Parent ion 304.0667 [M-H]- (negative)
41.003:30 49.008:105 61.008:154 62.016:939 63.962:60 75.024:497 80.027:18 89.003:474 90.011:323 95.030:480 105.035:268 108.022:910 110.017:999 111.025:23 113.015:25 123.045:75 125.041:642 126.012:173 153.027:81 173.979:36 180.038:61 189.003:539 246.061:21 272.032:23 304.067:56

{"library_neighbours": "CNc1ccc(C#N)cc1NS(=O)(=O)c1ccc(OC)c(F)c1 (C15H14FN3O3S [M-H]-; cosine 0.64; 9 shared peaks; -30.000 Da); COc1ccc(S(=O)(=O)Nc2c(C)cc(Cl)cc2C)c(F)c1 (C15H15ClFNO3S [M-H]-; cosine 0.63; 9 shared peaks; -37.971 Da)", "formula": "C12H16FNO5S", "groups": "carboxylic acid; methoxy; sulfonamide; benzene ring; aryl fluoride", "smiles": "Fc1cc(S(=O)(=O)N(CCC)CC(=O)O)ccc1OC", "instrument": "Orbitrap ID-X, MSn scans merged into one pseudo-MS2", "collision_energy": "NCE 20/30/40/60 merged"}
